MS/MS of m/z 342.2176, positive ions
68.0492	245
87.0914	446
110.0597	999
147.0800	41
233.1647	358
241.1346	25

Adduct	[M+H]+
Formula	C20H27N3O2
Smiles	C1CN(C(=O)CCCc2ccccc2)CCN1Cc1c(C)noc1C
Instrument	Orbitrap ID-X
Collision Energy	30% (normalized)
